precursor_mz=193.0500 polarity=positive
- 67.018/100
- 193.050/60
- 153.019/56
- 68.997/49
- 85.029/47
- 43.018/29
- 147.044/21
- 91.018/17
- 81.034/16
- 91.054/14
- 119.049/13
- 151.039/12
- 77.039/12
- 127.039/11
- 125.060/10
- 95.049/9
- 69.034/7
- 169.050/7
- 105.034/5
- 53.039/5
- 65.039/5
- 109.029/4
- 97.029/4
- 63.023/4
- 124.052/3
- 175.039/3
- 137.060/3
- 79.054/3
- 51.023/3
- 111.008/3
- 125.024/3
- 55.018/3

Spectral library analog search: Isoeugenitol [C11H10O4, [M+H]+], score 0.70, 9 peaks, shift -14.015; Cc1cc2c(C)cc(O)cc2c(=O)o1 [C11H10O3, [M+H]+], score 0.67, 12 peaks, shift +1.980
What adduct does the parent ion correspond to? [M+H]+
Neutral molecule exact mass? 192.0423
What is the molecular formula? C10H8O4
Can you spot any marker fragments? 153.019 = flavonoid A-ring RDA ion (1,3A+); 77.039 = phenyl
What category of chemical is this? Organoheterocyclic compounds > Benzopyrans > 1-benzopyrans
From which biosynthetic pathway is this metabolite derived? Polyketides; Chromanes; Chromones
Identify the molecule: Noreugenin
Predicted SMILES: Cc1cc(=O)c2c(O)cc(O)cc2o1
Occurrence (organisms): Schumanniophyton magnificum, Schumanniophyton problematicum, Pancratium maritimum and 1 more
Instrument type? Orbitrap ID-X
Energy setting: NCE 60%
